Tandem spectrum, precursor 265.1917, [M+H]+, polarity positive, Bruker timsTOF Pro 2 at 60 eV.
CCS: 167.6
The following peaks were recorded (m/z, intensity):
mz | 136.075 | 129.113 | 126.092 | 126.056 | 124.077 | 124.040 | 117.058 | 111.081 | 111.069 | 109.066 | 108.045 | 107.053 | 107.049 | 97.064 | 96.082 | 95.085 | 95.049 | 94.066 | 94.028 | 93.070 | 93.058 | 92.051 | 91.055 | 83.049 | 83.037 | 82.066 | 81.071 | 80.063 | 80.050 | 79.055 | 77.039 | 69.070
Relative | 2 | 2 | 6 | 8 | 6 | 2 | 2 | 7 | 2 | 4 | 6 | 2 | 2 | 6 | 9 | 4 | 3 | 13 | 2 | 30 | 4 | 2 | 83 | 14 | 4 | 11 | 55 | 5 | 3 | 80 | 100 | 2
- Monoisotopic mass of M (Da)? 264.1838
- What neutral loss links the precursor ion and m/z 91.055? C8H18N2O2
- Chemical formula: C15H24N2O2
- Count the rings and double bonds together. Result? 5
- Record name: N-{spiro[2.4]heptan-1-yl}-2-oxa-7-azaspiro[4.4]nonane-7-carboxamide
- SMILES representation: C12(CCOC1)CCN(C(=O)NC1CC13CCCC3)C2
